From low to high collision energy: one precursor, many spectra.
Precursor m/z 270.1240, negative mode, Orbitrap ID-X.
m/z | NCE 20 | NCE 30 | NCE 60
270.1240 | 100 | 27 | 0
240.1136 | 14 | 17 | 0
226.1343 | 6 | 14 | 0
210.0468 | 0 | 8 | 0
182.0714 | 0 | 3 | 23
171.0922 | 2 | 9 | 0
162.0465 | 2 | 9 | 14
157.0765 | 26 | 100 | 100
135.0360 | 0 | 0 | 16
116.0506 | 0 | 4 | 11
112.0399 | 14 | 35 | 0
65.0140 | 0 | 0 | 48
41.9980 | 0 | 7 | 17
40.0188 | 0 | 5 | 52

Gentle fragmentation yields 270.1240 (C15H16N3O2-) as the main ion, while stronger fragmentation makes 157.0765 (C10H9N2-) the main ion.
ADDUCT: [M-H]-
FORMULA: C15H17N3O2
SMILES: Cc1ccc(-c2cc(C(=O)NC3(CO)CC3)[nH]n2)cc1
